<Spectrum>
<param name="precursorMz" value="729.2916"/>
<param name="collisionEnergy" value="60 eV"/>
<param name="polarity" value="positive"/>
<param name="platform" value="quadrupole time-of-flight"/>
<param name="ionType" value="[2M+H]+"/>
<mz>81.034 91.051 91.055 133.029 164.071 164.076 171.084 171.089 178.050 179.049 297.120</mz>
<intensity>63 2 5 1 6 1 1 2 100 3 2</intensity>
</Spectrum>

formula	C21H20N2O4
fragments	178.050 C9H8NO3+; 91.055 C7H7+; 81.034 C5H5O+
smiles	c1ccoc1CN(Cc1ccccc1)C(=O)c1cccc(OCC(N)=O)c1
